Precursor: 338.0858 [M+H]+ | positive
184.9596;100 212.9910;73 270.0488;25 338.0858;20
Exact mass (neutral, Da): 337.0790. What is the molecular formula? C15H20BrN3O. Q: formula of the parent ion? C15H21BrN3O+. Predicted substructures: secondary amine, benzene ring, imidazole, aryl bromide. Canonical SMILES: CCOc1ccc(CNCCCn2ccnc2)cc1Br. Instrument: Orbitrap ID-X. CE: merged NCE 20/30/60.
